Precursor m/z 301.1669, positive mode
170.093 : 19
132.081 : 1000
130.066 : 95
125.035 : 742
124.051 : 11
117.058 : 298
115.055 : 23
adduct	[M+H]+
formula	C16H20N4O2
smiles	CCN(C(=O)c1cc(O)n(C)n1)C1CCCc2cccnc21
instrument	Bruker timsTOF Pro 2
collision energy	40 eV
ccs	170.5
